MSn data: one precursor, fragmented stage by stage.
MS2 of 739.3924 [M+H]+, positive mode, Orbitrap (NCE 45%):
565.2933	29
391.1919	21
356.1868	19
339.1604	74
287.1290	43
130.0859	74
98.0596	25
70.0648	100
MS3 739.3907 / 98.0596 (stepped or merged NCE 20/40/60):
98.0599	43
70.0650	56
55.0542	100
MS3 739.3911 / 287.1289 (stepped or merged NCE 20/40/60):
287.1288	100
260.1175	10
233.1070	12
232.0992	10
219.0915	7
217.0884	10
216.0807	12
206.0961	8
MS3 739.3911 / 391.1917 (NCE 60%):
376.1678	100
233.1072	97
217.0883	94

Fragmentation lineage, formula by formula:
C40H51N8O6+, minus C35H43N7O5 gives C5H8NO+
C40H51N8O6+, minus C22H36N4O6 gives C18H15N4+
C40H51N8O6+, minus C14H28N4O6 gives C26H23N4+
{"formula": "C40H50N8O6", "class": "Carboxylic acids and derivatives / Amino acids, peptides, and analogues", "name": "Daclatasvir", "smiles": "C(C)(C)C(NC(=O)OC)C(=O)N1CCCC1c1ncc(-c2ccc(-c3ccc(-c4cnc(C5CCCN5C(=O)C(NC(=O)OC)C(C)C)[nH]4)cc3)cc2)[nH]1"}
